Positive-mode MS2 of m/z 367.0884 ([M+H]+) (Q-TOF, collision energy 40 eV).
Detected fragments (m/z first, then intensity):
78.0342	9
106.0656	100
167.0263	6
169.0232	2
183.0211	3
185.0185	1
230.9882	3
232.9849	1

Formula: C17H19ClN2O3S
Smiles: c12cc(S(=O)(=O)N(C)C(C)c3ccccn3)cc(Cl)c1OC(C)C2
